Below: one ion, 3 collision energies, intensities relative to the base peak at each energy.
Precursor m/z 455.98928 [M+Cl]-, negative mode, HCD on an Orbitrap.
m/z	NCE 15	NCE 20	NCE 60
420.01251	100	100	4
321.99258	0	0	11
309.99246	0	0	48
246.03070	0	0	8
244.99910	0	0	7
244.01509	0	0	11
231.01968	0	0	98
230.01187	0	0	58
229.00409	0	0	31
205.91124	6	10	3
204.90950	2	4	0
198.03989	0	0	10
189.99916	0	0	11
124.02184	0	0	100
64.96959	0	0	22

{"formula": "C15H14F3N3O2S3", "name": "2-METHYL-N-[2-(THIOPHEN-2-YL)ETHYL]-5-[5-(TRIFLUOROMETHYL)-1H-PYRAZOL-3-YL]THIOPHENE-3-SULFONAMIDE", "smiles": "Cc1sc(-c2cc(C(F)(F)F)[nH]n2)cc1S(=O)(=O)NCCc1cccs1"}
